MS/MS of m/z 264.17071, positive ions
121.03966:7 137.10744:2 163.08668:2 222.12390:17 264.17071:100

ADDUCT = [M+H]+
CANDIDATE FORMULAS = C14H21N3O2 (+0.2 ppm), C7H21N9S (-2.4 ppm), C9H22ClN7 (+3.5 ppm), C11H22FN3O3 (-4.1 ppm)
FORMULA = C14H21N3O2
FRAGMENTS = 222.12390 C11H16N3O2+, 121.03966 C6H5N2O+
RDBE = 6
NAME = N-(3-methyloxolan-3-yl)-6-[(propan-2-yl)amino]pyridine-3-carboxamide
SMILES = CC(C)Nc1ccc(C(=O)NC2(C)CCOC2)cn1
INSTRUMENT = Orbitrap ID-X
COLLISION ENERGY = 20% (normalized)
